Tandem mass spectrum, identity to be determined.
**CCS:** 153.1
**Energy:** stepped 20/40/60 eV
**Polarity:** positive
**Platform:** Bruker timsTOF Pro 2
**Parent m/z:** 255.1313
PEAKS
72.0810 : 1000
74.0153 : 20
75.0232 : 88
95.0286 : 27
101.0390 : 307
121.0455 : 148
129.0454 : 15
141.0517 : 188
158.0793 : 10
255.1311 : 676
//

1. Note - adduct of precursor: [M+H-H2O]+
2. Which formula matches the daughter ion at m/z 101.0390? C8H5+
3. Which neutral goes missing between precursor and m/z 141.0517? C5H10N2O
4. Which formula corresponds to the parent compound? C13H18F2N2O2
5. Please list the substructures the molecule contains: alcohol, urea, benzene ring, aryl fluoride
6. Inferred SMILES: CC(C)(O)CNC(=O)NCCc1cc(F)ccc1F
